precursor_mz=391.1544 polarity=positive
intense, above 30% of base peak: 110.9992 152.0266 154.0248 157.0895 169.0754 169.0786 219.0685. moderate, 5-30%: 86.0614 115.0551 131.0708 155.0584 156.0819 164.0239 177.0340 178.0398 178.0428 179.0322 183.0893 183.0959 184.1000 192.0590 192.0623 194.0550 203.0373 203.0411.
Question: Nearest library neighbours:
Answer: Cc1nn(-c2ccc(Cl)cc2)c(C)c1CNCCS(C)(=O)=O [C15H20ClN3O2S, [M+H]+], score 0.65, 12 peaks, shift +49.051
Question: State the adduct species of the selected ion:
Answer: [M+H]+
Question: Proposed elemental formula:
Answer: C19H23ClN4O3
Question: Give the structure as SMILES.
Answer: CC(=O)N1CC(O)CC1C(=O)NC(C)c1cnn(-c2ccc(Cl)cc2)c1C
Question: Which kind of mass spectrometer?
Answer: Bruker timsTOF Pro 2
Question: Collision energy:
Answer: 60 eV
Question: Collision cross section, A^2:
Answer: 277.4
